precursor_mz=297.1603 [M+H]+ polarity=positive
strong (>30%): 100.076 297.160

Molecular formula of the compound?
C18H20N2O2
What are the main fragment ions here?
100.076 C5H10NO+
Functional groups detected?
amide; tertiary amine; benzene ring; morpholine
Give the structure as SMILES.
c1cccc(-c2ccccc2NC(=O)CN2CCOCC2)c1
MS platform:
Bruker timsTOF Pro 2
Collision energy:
20 eV
CCS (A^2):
167.8
